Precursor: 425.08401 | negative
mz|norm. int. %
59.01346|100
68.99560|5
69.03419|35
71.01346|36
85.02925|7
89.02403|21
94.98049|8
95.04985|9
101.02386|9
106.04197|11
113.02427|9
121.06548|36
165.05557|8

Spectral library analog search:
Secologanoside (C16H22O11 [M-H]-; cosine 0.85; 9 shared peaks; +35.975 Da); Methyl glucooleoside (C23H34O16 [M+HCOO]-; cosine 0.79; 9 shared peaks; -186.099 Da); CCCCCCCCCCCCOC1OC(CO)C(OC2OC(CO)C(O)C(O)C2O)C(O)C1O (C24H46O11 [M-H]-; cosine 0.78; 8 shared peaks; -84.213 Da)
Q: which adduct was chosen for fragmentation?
[M+Cl]-
Empirical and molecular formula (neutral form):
C16H22O11
Elemental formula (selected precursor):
C16H22ClO11-
Is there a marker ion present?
113.02427 = hexuronic-acid or hexose ring fragment, 59.01346 = acetate or sugar cross-ring ion
How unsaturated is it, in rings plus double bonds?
6
How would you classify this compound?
Organic oxygen compounds / Organooxygen compounds
Structure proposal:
CC1OC(=O)CC2C(C(=O)O)=COC(OC3OC(CO)C(O)C(O)C3O)C12
Family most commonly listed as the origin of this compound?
Oleaceae
Instrument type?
Orbitrap ID-X
Energy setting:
NCE 60%
